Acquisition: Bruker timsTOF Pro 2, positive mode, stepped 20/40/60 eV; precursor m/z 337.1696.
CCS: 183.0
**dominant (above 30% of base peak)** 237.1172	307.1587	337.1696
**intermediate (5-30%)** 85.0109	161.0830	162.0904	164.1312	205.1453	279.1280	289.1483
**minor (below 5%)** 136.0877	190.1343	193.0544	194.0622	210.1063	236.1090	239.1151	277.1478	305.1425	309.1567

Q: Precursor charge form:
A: [M+H]+
Q: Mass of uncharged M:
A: 336.1620
Q: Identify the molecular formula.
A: C16H24N4O2S
Q: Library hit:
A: 6-butyl-2-{[(1,3-dioxan-4-yl)methyl]sulfanyl}-5,7-dimethyl-[1,2,4]triazolo[1,5-a]pyrimidine
Q: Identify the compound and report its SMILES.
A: CCCCc1c(C)nc2nc(SCC3CCOCO3)nn2c1C
